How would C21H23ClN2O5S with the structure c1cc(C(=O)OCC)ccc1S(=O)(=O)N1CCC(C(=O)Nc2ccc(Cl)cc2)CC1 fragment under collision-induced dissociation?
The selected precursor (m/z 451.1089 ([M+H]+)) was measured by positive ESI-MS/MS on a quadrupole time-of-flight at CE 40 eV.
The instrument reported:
W (<5%): 268.0643 [C12H14NO4S+] 324.0888 [C15H18NO5S+]
M (5-30%): 82.0652 [C5H8N+] 98.0601 [C5H8NO+] 103.0180 [C7H3O+] 121.0288 [C7H5O2+] 296.0950 [C14H18NO4S+]
S (>30%): 149.0603 [C9H9O2+] 177.0666 213.0224 [C9H9O4S+] 242.0487 [C10H12NO4S+]
